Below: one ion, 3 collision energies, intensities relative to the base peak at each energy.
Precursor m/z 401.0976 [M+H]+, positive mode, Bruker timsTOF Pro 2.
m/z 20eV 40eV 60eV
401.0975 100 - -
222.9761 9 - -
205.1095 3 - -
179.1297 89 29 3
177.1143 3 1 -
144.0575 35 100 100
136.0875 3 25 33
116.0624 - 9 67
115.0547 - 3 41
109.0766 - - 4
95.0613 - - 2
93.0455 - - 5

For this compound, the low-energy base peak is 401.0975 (C19H22BrN4O+) and the high-energy base peak is 144.0575 (C8H6N3+).
fragments	179.1297 C9H15N4+; 144.0575 C8H6N3+; 136.0875 C7H10N3+; 116.0624 C9H8+; 115.0547 C9H7+
formula	C19H21BrN4O
smiles	Cc1nccnc1N1CCN(C(=O)C2CC2c2ccc(Br)cc2)CC1
